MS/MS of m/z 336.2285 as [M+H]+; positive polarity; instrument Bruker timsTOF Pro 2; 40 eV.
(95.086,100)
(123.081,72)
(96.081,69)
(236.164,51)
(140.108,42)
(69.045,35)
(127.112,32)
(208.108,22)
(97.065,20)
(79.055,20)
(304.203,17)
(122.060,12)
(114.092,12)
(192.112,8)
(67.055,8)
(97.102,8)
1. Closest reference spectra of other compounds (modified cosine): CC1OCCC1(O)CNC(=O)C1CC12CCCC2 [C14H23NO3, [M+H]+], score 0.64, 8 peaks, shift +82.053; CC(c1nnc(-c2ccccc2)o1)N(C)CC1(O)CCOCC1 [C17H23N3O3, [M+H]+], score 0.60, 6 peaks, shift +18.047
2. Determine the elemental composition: C18H29N3O3
3. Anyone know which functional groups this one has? amide, alcohol, methoxy, imidazole
4. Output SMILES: COC1(C(=O)NC2CC(Cn3ccnc3)CC2O)CCCCCC1
